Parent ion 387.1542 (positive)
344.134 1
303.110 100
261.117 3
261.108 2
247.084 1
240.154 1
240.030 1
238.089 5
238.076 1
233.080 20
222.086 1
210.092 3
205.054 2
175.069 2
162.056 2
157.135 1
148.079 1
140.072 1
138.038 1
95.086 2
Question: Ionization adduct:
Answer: [M+Na]+
Question: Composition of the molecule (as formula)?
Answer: C19H20N6O2
Question: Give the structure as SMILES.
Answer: Cc1ccc(C(=O)NC(C)c2nnnn2C)cc1NC(=O)c1ccccc1
Question: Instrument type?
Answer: Bruker timsTOF Pro 2
Question: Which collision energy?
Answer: 40 eV
Question: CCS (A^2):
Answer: 194.5
